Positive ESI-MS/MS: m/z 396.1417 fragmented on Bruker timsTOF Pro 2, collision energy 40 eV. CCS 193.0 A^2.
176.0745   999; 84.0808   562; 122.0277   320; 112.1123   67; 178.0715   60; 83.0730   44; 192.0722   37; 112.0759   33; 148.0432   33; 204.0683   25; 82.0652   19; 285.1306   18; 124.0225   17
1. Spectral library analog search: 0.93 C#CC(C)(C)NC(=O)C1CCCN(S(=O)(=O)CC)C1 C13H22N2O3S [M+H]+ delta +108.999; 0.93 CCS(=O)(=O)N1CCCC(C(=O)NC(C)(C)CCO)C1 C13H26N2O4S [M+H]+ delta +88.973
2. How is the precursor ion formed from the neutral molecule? [M+H]+
3. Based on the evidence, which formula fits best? C18H25N3O3S2
4. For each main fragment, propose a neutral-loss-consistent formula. 192.0722 C10H12N2S+; 176.0745 C7H14NO2S+; 122.0277 C3H8NO2S+; 84.0808 C5H10N+; 83.0730 C5H9N+
5. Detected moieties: amide, nitrile, sulfonamide, piperidine, thiophene
6. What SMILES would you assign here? c12c(sc(NC(=O)C3CCCN(S(=O)(=O)CC)C3)c1C#N)CCCCC2
7. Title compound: N-{3-cyano-4H,5H,6H,7H,8H-cyclohepta[b]thiophen-2-yl}-1-(ethanesulfonyl)piperidine-3-carboxamide
